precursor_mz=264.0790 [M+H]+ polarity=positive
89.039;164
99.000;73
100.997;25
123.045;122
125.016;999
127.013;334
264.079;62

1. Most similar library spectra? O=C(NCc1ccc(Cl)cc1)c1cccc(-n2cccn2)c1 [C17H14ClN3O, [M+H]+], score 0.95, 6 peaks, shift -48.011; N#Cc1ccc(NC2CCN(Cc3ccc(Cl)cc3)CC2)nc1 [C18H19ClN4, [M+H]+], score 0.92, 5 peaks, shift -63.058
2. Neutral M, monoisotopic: 263.0713
3. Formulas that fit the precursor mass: C14H14ClNO2 (+1.6 ppm), C8H16ClF2NO4 (-7.1 ppm), C15H9N3O2 (+8.5 ppm), C9H14FN3O3S (-8.6 ppm), C7H10F5N3O2 (+9.1 ppm); 29 CHNOPSFCl formulas within 10 ppm
4. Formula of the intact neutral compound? C14H14ClNO2
5. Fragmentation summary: 125.016 C7H6Cl+, 123.045 C7H7O2+, 89.039 C7H5+
6. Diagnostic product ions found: 125.016 = chlorobenzyl
7. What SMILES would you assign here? CCc1occc1C(=O)NCc1ccc(Cl)cc1
8. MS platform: Bruker timsTOF Pro 2
9. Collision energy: stepped 20/40/60 eV
10. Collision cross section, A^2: 161.1
